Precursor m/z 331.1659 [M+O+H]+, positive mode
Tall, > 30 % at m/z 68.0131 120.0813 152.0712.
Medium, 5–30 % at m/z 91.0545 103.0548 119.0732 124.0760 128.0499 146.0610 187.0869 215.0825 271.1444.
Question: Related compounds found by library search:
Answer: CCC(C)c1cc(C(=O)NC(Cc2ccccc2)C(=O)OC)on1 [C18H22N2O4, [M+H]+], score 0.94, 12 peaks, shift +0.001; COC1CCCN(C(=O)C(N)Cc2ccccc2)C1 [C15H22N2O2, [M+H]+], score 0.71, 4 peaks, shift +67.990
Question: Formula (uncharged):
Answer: C18H22N2O3
Question: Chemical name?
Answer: N-[2-(dimethylamino)-2-(4-methoxyphenyl)ethyl]-2-hydroxybenzamide
Question: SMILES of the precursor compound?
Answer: COc1ccc(C(CNC(=O)c2ccccc2O)N(C)C)cc1
Question: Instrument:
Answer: Bruker timsTOF Pro 2
Question: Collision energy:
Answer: 40 eV
Question: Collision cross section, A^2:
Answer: 178.9
